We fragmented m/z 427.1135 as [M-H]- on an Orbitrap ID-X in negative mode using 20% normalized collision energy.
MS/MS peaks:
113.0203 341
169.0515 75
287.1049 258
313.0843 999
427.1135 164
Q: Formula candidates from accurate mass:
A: C22H18F6O2 (-0.8 ppm), C23H14F2N6O (+2.5 ppm), C21H26ClFO4S (-3.9 ppm); 129 CHNOPSFCl formulas within 5 ppm
Q: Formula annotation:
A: C23H14F2N6O
Q: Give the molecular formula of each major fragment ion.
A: 313.0843 C17H9N6O-, 287.1049 C16H11N6-, 113.0203 C6H3F2-
Q: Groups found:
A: amide; benzene ring; pyridine; aryl fluoride
Q: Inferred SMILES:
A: c1(C(=O)Nc2cccc(-c3ccc4nnc(-c5ccncc5)n4n3)c2)c(F)cccc1F
